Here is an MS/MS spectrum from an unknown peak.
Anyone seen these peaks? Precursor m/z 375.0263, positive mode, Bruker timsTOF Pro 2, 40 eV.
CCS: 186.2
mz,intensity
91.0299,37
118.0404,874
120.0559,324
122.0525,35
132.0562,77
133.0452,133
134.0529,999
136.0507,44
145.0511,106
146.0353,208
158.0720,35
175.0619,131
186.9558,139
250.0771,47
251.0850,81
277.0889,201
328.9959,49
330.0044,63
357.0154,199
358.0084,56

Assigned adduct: [M+H]+. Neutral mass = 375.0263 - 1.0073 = 374.0190 Da.
The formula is C16H12BrFN4O (+3.1 ppm, RDBE 12).
Given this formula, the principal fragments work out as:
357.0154 C16H11BrFN4+, loss of water (H2O)
277.0889 C16H10FN4+, loss of BrH3O
186.9558 C7H5BrF+, loss of C9H8N4O
175.0619 C8H7N4O+, loss of C8H6BrF
146.0353 C7H4N3O+, loss of C9H9BrFN
134.0529 C9H7F+, loss of C7H6BrN4O
133.0452 C9H6F+, loss of C7H7BrN4O
120.0559 C6H6N3+, loss of C10H7BrFNO
118.0404 C6H4N3+, loss of C10H9BrFNO
The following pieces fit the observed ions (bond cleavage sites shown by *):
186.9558 *C(*)c1ccc(Br)c(F)c1
175.0619 *C(*)NC(=O)c1nccn2ccnc12
146.0353 *C(=O)c1nccn2ccnc12
134.0529 *c1ccc(C2CC2*)cc1F
What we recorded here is N-[(1R,2S)-2-(4-bromo-3-fluorophenyl)cyclopropyl]imidazo[1,2-a]pyrazine-8-carboxamide, with formula C16H12BrFN4O and SMILES O=C(NC1CC1c1ccc(Br)c(F)c1)c1nccn2ccnc12.
